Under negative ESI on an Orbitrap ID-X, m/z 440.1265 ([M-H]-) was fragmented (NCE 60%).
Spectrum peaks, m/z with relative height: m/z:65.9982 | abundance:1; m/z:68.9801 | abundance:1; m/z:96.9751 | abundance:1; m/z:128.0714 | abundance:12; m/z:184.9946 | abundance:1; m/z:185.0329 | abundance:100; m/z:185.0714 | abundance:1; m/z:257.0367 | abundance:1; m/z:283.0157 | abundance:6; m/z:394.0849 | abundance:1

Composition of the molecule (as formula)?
C20H22F3N3O3S
Write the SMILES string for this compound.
CCOC(=O)C1CCN(C(=O)Cc2csc(Nc3cccc(C(F)(F)F)c3)n2)CC1
